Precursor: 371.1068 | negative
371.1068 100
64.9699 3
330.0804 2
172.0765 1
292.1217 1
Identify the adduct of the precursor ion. [M-H]-
Monoisotopic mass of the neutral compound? 372.1144
Which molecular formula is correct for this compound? C19H20N2O4S
Best-matching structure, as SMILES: COc1ccc(CNS(=O)(=O)c2ccc(-c3c(C)noc3C)cc2)cc1
Which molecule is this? 4-(3,5-DIMETHYL-1,2-OXAZOL-4-YL)-N-[(4-METHOXYPHENYL)METHYL]BENZENE-1-SULFONAMIDE
Instrument: Orbitrap ID-X
Energy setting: NCE 20
